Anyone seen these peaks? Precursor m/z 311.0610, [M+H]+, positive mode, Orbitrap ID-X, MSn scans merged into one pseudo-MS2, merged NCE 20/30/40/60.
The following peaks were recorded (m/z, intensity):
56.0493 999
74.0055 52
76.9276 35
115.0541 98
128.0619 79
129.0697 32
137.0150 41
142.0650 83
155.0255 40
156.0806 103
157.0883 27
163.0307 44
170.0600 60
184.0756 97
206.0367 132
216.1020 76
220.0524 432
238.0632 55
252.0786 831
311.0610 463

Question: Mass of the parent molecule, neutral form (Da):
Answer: 310.0543
Question: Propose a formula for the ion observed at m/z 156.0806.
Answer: C11H10N+
Question: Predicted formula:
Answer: C14H15ClN2O2S
Question: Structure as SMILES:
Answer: COC(=O)C1=C(C)N(C)C(=S)NC1c1ccccc1Cl
